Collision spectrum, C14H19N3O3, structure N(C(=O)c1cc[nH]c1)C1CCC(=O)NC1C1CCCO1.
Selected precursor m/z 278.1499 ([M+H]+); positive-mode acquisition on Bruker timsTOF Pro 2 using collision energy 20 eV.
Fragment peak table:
94.0293 999
168.1030 32
185.1286 118
260.1396 127
278.1484 237
